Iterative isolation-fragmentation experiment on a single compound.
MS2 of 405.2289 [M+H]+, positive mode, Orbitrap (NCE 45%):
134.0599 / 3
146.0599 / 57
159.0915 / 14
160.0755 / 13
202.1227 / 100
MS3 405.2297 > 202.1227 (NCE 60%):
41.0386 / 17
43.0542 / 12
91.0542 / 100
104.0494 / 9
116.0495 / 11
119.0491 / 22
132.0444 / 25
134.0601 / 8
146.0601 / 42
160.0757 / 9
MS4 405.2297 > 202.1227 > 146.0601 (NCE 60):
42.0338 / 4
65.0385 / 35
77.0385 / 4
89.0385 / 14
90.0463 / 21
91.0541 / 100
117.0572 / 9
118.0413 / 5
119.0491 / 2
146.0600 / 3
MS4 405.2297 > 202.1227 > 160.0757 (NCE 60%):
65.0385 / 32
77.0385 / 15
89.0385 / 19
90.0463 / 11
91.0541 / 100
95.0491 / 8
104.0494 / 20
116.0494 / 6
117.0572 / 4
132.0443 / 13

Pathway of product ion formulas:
C24H29N4O2+ -(C11H13N3O)-> C13H16NO+ -(C4H8)-> C9H8NO+
C24H29N4O2+ -(C11H13N3O)-> C13H16NO+ -(C3H6)-> C10H10NO+
Which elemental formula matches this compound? C24H28N4O2. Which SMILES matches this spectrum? CC(C)CC(C(=O)NCCCc1nc2ccccc2[nH]1)N1Cc2ccccc2C1=O. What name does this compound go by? N-[3-(1H-benzimidazol-2-yl)propyl]-4-methyl-2-(1-oxo-1,3-dihydro-2H-isoindol-2-yl)pentanamide.
